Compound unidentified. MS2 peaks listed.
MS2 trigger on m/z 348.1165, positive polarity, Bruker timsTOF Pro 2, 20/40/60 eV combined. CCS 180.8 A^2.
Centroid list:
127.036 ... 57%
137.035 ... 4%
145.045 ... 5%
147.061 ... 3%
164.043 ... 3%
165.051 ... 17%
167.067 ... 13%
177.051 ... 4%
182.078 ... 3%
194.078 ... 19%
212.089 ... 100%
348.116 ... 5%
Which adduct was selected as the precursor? [M+H]+. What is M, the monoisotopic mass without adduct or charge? 347.1081. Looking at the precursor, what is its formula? C17H16F2N3O3+. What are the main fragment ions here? 212.089 C11H12F2NO+, 194.078 C11H10F2N+, 167.067 C10H9F2+, 165.051 C10H7F2+, 127.036 C7H5F2+. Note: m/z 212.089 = C11H12F2NO+. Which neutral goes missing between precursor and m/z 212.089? C6H4N2O2. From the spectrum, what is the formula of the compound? C17H15F2N3O3. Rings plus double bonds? 11. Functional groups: alcohol, tertiary amine, benzene ring, pyrrolidine, furan, aryl fluoride. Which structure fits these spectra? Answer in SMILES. c1(CN2CC(O)CC2c2ccc(F)c(F)c2)nnc(-c2ccco2)o1.
